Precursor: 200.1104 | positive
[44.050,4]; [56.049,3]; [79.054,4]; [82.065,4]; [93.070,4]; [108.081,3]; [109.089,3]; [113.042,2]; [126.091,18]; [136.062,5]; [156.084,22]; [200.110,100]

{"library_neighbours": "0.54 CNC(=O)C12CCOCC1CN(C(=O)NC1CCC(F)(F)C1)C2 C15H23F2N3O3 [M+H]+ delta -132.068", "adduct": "[M+H]+", "neutral_mass": "199.1031", "formula": "C10H17NOS", "precursor_ion": "C10H18NOS+", "fragments": "156.084 C8H14NS+; 126.091 C7H12NO+; 79.054 C6H7+", "class": "Organoheterocyclic compounds / Azaspirodecane derivatives", "smiles": "C1CC2CCN1CC21CSC(C)O1", "name": "Cevimeline", "instrument": "Orbitrap ID-X, MSn scans merged into one pseudo-MS2", "collision_energy": "merged NCE 15/20/40/60"}
